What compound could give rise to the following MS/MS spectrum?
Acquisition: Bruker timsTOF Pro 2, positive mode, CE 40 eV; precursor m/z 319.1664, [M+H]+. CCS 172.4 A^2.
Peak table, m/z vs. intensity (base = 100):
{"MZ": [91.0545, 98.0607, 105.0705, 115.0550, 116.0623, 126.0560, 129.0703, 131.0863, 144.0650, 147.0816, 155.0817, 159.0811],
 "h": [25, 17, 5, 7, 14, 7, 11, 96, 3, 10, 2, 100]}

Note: [M+H]+ assumed; M = 319.1664 - 1.0073 = 318.1591 Da.
Entry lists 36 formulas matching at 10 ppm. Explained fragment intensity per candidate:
C17H22N2O4 +3.7 ppm, 100%
C15H19FN6O -4.1 ppm, 97%
C17H23ClN4 -6.3 ppm, 90%
C10H19FN8O3 +8.5 ppm, 94%
C22H22O2 -9.0 ppm, 90%
C15H19FN6O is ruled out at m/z 126.0560, a fragment that C17H22N2O4 explains as C6H8NO2+.
Scoring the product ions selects C17H22N2O4 (mass error +3.7 ppm, RDBE 8).
Observed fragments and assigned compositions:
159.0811 C11H11O+, loss of C6H12N2O3
147.0816 C10H11O+, loss of C7H12N2O3
131.0863 C10H11+, loss of C7H12N2O4
129.0703 C10H9+, loss of C7H14N2O4
126.0560 C6H8NO2+, loss of C11H15NO2
116.0623 C9H8+, loss of C8H15N2O4
115.0550 C9H7+, loss of C8H16N2O4
98.0607 C5H8NO+, loss of C12H15NO3
91.0545 C7H7+, loss of C10H16N2O4; benzyl/tropylium
Hence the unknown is Cc1cccc(CC(CNC(=O)C2CC(=O)N(C)C2)C(=O)O)c1, corresponding to C17H22N2O4.
